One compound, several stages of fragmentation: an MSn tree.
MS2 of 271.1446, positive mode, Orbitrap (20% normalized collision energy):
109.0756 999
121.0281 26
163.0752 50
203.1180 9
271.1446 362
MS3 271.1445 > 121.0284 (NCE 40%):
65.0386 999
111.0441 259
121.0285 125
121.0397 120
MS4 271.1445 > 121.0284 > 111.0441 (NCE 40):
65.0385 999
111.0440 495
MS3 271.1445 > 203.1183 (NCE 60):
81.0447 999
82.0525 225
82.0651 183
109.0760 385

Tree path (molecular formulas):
C16H19N2O2+ -(C9H14N2)-> C7H5O2+
C16H19N2O2+ -(C4H4O)-> C12H15N2O+
Q: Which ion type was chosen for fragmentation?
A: [M+H]+
Q: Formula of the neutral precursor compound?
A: C16H18N2O2
Q: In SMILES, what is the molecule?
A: O=C(c1ccc(OCCCc2cnc[nH]2)cc1)C1CC1
Q: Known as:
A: ciproxifan
